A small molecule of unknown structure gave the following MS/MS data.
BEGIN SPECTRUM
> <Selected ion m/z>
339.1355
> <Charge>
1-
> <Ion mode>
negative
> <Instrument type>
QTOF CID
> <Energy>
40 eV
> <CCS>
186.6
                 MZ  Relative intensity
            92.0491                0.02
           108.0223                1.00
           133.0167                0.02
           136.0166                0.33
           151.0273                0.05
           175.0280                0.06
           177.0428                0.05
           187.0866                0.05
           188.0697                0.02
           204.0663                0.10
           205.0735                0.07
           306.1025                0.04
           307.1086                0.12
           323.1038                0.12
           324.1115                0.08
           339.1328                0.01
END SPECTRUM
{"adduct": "[M-H]-", "formula": "C19H20N2O4", "smiles": "COc1cccc(C(=O)NC2CC(C)N(c3ccccc3)C2=O)c1O", "name": "2-hydroxy-3-methoxy-N-(5-methyl-2-oxo-1-phenylpyrrolidin-3-yl)benzamide"}
